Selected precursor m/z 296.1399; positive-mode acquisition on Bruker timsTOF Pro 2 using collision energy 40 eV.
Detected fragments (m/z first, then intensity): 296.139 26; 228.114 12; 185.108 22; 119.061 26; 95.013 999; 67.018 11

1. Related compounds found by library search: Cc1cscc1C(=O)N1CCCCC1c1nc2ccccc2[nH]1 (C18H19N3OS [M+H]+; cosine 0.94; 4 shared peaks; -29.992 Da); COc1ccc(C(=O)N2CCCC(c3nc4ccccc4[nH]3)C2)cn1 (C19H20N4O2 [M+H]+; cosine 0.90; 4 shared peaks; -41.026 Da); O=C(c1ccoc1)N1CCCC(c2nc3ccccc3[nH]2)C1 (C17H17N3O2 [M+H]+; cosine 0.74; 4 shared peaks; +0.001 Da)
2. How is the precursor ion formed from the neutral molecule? [M+H]+
3. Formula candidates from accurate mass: C17H17N3O2 (+1.9 ppm), C14H18FN3O3 (-2.0 ppm), C9H18F5N3O2 (+2.4 ppm), C12H17F4N3O (+6.3 ppm); 23 CHNOPSFCl formulas within 10 ppm
4. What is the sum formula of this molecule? C17H17N3O2
5. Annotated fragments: 95.013 C5H3O2+
6. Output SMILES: O=C(c1ccoc1)N1CCC(c2nc3ccccc3[nH]2)CC1
